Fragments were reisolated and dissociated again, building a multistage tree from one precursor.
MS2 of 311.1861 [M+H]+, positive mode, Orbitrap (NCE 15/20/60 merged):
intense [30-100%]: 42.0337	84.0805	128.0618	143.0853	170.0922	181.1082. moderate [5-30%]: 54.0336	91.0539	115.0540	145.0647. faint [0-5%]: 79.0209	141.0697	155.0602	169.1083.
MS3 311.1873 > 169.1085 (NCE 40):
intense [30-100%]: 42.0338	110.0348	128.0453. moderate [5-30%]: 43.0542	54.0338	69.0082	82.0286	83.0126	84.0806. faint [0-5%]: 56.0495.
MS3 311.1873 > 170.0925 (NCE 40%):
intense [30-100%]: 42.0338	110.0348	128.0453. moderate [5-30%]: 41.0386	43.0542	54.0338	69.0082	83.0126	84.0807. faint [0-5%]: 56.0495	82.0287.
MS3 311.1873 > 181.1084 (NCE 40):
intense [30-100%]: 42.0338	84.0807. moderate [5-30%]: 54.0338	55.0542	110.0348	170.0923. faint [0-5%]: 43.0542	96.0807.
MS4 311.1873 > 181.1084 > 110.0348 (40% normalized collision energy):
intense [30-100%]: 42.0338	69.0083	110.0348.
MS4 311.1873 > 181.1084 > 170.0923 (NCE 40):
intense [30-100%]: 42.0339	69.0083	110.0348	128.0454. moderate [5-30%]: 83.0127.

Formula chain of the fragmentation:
C18H23N4O+ -(C11H10)-> C7H13N4O+
C18H23N4O+ -(C10H10)-> C8H13N4O+ -(C4H9N)-> C4H4N3O+
formula: C18H22N4O
smiles: Cc1c(C(=O)N2CC=C(c3ccccc3)CC2)nnn1C(C)C
